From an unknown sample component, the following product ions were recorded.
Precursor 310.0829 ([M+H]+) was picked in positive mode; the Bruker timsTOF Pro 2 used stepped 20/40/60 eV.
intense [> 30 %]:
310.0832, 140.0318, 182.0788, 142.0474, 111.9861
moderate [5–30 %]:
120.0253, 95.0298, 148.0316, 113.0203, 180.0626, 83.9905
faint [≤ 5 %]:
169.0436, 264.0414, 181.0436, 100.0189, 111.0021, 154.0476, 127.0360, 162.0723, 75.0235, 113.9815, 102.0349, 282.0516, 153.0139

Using [M+H]+, the arithmetic 310.0829 - 1.0073 gives 309.0756 Da for M.
10 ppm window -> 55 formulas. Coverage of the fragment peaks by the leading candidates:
C11H14F3N3O2S -0.8 ppm, 100%
C12H18F2NO2PS -2.5 ppm, 100%
C14H13F2N3OS +2.9 ppm, 100%
C11H11F4N3O3 +6.4 ppm, 99%
Coverage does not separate C14H13F2N3OS from C11H14F3N3O2S; the formula is C14H13F2N3OS (+2.9 ppm, RDBE 9).
Product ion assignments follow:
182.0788 C10H10F2N+, loss of C4H4N2OS
142.0474 C7H6F2N+, loss of C7H8N2OS
140.0318 C7H4F2N+, loss of C7H10N2OS
113.0203 C6H3F2+, loss of C8H11N3OS
111.9861 C4H2NOS+, loss of C10H12F2N2
This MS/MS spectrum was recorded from O=C(NC1CCN(c2c(F)cccc2F)C1)c1cscn1, which has the formula C14H13F2N3OS.
